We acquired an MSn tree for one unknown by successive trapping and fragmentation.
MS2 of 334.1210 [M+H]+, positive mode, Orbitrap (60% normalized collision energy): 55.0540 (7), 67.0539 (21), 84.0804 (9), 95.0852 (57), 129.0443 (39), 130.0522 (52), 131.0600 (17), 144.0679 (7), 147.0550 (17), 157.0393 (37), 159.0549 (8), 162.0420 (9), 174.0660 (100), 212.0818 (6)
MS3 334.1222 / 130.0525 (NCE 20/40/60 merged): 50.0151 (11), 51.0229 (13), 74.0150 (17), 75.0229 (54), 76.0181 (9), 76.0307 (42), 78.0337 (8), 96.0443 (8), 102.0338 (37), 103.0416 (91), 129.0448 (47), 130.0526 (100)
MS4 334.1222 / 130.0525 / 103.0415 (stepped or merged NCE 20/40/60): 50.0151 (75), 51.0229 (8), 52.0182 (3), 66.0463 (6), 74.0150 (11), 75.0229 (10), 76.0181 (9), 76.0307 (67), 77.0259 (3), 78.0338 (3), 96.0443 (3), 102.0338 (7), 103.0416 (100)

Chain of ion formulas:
C16H20N3O3S+, minus C8H14NO3S gives C8H6N2+, minus CHN gives C7H5N+
1. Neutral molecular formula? C16H19N3O3S
2. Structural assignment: CC1(C)CC(NC(=O)c2ccnc3ccncc23)CCS1(=O)=O
